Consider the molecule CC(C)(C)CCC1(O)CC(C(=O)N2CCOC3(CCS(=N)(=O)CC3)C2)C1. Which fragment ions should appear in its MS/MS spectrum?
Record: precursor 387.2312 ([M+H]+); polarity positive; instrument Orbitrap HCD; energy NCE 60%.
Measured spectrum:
Big peaks: m/z 57.070, 81.069, 95.049, 165.127, 95.085, 67.054, 109.064
Mid-size peaks: m/z 79.054, 85.028, 112.075, 71.085, 53.038, 55.054, 107.085, 126.091, 81.033
